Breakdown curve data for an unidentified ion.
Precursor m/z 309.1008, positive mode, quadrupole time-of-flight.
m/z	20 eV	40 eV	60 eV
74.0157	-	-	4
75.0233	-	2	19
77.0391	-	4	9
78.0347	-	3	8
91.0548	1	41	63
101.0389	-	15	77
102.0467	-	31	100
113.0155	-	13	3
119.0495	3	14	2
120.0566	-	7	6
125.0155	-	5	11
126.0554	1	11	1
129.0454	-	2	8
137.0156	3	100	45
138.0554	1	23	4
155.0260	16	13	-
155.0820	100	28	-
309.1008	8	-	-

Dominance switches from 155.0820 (C7H11N2O2+) to 102.0467 (C8H6+) across the collision energy range.
Which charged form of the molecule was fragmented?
[M+H]+
Assigned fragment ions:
155.0820 C7H11N2O2+; 155.0260 C8H8ClO+; 138.0554 C7H8NO2+; 137.0156 C8H6Cl+; 126.0554 C6H8NO2+; 125.0155 C7H6Cl+; 119.0495 C8H7O+; 113.0155 C6H6Cl+
Provide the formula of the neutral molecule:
C15H17ClN2O3
Top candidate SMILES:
OCC(NCc1noc2c1COCC2)c1cccc(Cl)c1
